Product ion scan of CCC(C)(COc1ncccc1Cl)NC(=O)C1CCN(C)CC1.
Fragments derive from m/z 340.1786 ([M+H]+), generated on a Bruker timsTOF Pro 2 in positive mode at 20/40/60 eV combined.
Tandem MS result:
over 30%:
108.082 [C7H10N+] 125.108 [C7H13N2+] 211.181 [C12H23N2O+] 340.180 [C17H27ClN3O2+]
5 to 30%:
93.058 [C6H7N+] 126.094
up to 5%:
86.097 [C5H12N+] 96.082 [C6H10N+] 98.097 [C6H12N+] 107.074 [C7H9N+] 124.100 [C7H12N2+] 130.006 [C5H5ClNO+]
Collision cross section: 180.6
